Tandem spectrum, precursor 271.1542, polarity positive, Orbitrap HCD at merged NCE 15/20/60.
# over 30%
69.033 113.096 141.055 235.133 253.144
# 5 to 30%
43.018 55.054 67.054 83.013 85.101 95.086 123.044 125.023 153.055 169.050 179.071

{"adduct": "[M+H]+", "neutral_mass": "270.1467", "precursor_ion": "C14H23O5+", "fragments": "253.144 C14H21O4+; 235.133 C14H19O3+; 141.055 C7H9O3+; 113.096 C7H13O+; 95.086 C7H11+; 85.101 C6H13+; 69.033 C4H5O+; 43.018 C2H3O+", "neutral_losses": "H2O (water) to 253.144, H4O2 (two waters) to 235.133", "formula": "C14H22O5", "rdbe": "4", "class": "Organoheterocyclic compounds > Pyrans > Pyranones and derivatives", "groups": "alcohol", "smiles": "Cc1c(O)cc(CC(O)C(C)C(O)C(C)C)oc1=O"}
